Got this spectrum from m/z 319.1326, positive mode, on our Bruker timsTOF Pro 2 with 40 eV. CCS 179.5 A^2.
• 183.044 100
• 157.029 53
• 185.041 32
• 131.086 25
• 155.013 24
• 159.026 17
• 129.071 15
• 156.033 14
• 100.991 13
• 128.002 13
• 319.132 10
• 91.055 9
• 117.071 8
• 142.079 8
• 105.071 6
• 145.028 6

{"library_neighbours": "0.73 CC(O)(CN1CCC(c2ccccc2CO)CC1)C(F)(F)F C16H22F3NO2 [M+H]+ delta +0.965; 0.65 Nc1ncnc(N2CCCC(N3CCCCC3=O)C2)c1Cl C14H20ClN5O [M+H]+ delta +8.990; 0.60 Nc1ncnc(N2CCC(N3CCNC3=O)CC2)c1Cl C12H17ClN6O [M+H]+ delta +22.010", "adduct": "[M+H]+", "candidate_formulas": "C16H19ClN4O (+1.8 ppm), C11H24F2N2O2S2 (+1.9 ppm), C18H19FO4 (-4.4 ppm), C12H25F2O3PS (+7.3 ppm), C10H24Cl2N4O3 (+8.7 ppm); 55 CHNOPSFCl formulas within 10 ppm", "formula": "C16H19ClN4O", "diagnostic_ions": "91.055 = benzyl/tropylium", "groups": "alcohol, benzene ring, piperidine, pyrimidine, aryl chloride", "smiles": "c1nc(N)c(Cl)c(N2CCC(c3ccccc3CO)CC2)n1"}
